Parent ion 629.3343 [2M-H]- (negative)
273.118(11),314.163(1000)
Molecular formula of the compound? C16H21N5O2
Precursor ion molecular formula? C32H41N10O4-
Which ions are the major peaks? 314.163 C16H20N5O2-
Instrument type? Bruker timsTOF Pro 2
CE: 20 eV
Collision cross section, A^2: 260.6
